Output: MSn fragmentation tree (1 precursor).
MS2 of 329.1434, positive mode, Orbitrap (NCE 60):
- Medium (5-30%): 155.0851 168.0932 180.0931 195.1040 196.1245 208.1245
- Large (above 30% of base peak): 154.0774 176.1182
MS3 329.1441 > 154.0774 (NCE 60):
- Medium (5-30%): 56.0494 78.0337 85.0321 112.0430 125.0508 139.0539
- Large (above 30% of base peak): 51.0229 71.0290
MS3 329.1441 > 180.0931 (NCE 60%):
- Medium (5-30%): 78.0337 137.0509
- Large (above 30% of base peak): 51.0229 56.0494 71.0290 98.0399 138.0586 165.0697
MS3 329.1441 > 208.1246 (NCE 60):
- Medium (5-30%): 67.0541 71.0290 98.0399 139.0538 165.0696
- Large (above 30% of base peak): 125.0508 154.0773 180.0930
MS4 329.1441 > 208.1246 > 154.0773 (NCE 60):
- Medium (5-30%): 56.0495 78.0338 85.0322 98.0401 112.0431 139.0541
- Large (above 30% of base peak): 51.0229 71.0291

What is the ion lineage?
C14H22FN4O2S+ -(C7H13NO2S)-> C7H9FN3+
C14H22FN4O2S+ -(C5H11NO2S)-> C9H11FN3+
C14H22FN4O2S+ -(C3H7NO2S)-> C11H15FN3+ -(C4H6)-> C7H9FN3+
1. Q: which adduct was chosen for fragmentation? [M+H]+
2. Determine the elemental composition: C14H21FN4O2S
3. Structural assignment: O=S(=O)(NC1CCN(c2ncnc(CC)c2F)CC1)C1CC1
